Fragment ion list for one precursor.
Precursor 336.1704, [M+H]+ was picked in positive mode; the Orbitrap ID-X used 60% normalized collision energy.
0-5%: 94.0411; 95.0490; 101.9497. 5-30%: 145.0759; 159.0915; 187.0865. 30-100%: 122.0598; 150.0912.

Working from [M+H]+: M = 336.1704 - 1.0073 = 335.1631 Da.
Searched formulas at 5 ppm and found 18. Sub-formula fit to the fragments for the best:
C10H19F2N9O2 +0.4 ppm, 87%
C20H21N3O2 -0.8 ppm, 99%
C13H18FN9O +3.8 ppm, 99%
C17H22FN3O3 -4.2 ppm, 99%
Parsimony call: C20H21N3O2 (-0.8 ppm, RDBE 12) beats C13H18FN9O, which covers the fragments equally but needs more heteroatom kinds.
Fragment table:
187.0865 C11H11N2O+, loss of C9H11NO
159.0915 C10H11N2+, loss of C10H11NO2
150.0912 C9H12NO+, loss of C11H10N2O
145.0759 C9H9N2+, loss of C11H13NO2
122.0598 C7H8NO+, loss of C13H14N2O
94.0411 C6H6O+, loss of C14H16N3O
The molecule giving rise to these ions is CCOc1ccc(N2CC(c3nc4ccc(C)cc4[nH]3)CC2=O)cc1 (C20H21N3O2).
